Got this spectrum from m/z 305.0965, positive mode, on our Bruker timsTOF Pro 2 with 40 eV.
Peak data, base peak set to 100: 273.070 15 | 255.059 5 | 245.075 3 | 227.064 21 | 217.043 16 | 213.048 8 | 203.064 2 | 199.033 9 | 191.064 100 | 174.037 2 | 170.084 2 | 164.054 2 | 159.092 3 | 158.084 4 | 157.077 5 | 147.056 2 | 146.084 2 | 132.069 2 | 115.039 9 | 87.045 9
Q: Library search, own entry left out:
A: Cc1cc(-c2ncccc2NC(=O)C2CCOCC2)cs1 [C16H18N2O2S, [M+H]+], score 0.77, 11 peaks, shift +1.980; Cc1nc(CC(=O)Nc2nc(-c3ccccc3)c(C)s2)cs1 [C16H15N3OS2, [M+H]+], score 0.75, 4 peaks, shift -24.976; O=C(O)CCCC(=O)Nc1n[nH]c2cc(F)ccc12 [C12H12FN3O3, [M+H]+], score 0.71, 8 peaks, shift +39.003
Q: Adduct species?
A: [M+H]+
Q: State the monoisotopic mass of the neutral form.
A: 304.0882
Q: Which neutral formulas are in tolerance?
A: C10H11F3N6O2 (-1.1 ppm), C10H19F2O6P (+1.6 ppm), C9H15F3N2O6 (+3.3 ppm), C15H16N2O3S (+3.5 ppm); 62 CHNOPSFCl formulas within 10 ppm
Q: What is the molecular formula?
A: C15H16N2O3S
Q: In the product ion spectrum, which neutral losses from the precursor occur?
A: CH4O (methanol) to 273.070
Q: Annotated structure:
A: COC(=O)CCC(=O)Nc1cccnc1-c1csc(C)c1
